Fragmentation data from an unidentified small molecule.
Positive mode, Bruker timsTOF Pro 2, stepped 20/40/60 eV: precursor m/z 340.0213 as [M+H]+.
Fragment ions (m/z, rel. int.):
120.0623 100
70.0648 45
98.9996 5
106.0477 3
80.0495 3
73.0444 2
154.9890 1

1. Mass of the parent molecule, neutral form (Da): 339.0144
2. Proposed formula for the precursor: C12H13ClF2NO4S+
3. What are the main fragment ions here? 120.0623 C5H8F2N+; 106.0477 C4H6F2N+; 70.0648 C4H8N+
4. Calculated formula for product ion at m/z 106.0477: C4H6F2N+
5. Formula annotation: C12H12ClF2NO4S
6. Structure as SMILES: O=C(O)c1cc(Cl)cc(S(=O)(=O)N(CC(F)F)C2CC2)c1
